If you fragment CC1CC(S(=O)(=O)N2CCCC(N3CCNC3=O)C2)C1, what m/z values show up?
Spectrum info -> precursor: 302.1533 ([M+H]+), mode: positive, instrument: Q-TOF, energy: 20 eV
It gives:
ions <- data.frame(MZ = c(84.081, 152.144, 170.130, 198.071, 216.081, 216.106, 238.192, 302.155),
  i = c(9, 5, 100, 15, 2, 2, 37, 30),
  annotation = c("C5H10N+", NA, "C8H16N3O+", "C8H12N3OS+", "C8H14N3O2S+", "C10H18NO2S+", NA, "C13H24N3O3S+"))
